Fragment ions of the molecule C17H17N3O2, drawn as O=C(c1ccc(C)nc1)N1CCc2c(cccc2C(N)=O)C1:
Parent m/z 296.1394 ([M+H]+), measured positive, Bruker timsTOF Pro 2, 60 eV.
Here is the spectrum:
65.039 14
67.054 12
77.039 23 C6H5+
78.034 13 C5H4N+
79.055 12
91.054 49 C7H7+
92.050 89 C6H6N+
93.057 46 C6H7N+
94.065 100 C6H8N+
103.054 23 C8H7+
115.055 74 C9H7+
117.070 20 C9H9+
120.044 13 C7H6NO+
122.060 53 C7H8NO+
130.066 24 C9H8N+
149.072 13 C8H9N2O+
Ion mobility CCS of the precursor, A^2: 167.0
